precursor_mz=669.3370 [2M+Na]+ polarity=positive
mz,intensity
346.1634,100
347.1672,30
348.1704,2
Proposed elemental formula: C18H21N5O. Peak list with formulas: 346.1634 C18H21N5NaO+. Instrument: Bruker timsTOF Pro 2. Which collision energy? 40 eV. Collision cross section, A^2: 264.2.
